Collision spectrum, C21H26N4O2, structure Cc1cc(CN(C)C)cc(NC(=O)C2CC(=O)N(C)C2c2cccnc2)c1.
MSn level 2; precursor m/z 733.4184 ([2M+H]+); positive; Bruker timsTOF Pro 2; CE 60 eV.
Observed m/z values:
107.060:7 119.059:10 121.077:5 175.086:4 188.110:10 216.102:81 322.156:100 323.152:7
CCS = 272.4
